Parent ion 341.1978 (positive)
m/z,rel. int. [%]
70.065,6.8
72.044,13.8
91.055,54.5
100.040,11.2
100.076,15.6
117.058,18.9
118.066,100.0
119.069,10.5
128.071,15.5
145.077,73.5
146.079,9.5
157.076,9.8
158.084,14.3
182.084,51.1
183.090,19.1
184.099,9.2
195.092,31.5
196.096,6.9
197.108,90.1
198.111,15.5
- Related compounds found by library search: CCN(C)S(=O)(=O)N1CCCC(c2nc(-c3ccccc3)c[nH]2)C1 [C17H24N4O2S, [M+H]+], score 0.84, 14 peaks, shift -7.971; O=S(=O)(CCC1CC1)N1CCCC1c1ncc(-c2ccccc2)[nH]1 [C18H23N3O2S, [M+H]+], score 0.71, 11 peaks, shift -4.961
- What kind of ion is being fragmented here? [M+H]+
- Enter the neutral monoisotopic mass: 340.1899
- State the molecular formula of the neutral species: C19H24N4O2
- Give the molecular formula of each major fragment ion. 197.108 C13H13N2+; 195.092 C13H11N2+; 182.084 C12H10N2+; 145.077 C9H9N2+; 100.076 C5H10NO+
- Suggested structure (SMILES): CCNC(=O)CCC(=O)N1CCCC1c1nc(-c2ccccc2)c[nH]1
- Instrument: Bruker timsTOF Pro 2
- Collision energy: 60 eV
- Collision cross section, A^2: 182.8
